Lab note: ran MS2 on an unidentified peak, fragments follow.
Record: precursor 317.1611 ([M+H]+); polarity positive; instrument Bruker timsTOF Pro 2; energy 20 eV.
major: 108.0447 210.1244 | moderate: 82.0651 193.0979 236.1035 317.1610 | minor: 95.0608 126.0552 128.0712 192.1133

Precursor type [M+H]+; M(neutral) = 317.1611 - 1.0073 = 316.1538 Da.
Against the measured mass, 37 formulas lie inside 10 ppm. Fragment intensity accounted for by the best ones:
C16H20N4O3 +0.9 ppm, 100%
C9H20N10OS -1.3 ppm, 100%
C11H21ClN8O +3.6 ppm, 100%
C10H21N8O2P +4.2 ppm, 100%
C14H25N2O4P -4.3 ppm, 100%
Tied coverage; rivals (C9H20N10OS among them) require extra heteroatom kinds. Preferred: C16H20N4O3, +0.9 ppm, RDBE 9.
Sub-formulas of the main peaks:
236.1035 C11H14N3O3+, loss of C5H7N
210.1244 C10H16N3O2+, loss of C6H5NO
193.0979 C10H13N2O2+, loss of C6H8N2O
108.0447 C6H6NO+, loss of C10H15N3O2
82.0651 C5H8N+, loss of C11H13N3O3
Fragments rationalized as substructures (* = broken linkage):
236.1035 *C(=O)NCC1CCOC1c1nc(C2CC2)no1
210.1244 *NCC1CCOC1c1nc(C2CC2)no1
193.0979 *CC1CCOC1c1nc(C2CC2)no1
108.0447 *C(=O)c1[nH]ccc1C
Formula C16H20N4O3 - structure Cc1cc[nH]c1C(=O)NCC1CCOC1c1nc(C2CC2)no1.
